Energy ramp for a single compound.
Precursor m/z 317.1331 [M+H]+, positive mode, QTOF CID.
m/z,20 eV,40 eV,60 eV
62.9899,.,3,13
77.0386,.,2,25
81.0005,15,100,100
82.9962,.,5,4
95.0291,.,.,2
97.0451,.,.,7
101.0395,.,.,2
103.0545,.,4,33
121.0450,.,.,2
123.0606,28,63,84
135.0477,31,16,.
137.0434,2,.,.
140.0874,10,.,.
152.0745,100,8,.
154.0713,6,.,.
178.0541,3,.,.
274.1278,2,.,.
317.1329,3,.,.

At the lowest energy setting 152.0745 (C5H14NO2S+) is the base peak; at the highest, 81.0005 (CH5O2S+) is.
Empirical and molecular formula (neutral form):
C14H21FN2O3S
What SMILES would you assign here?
C(NC(=O)NC(C)CCS(C)(=O)=O)c1ccc(C)c(F)c1
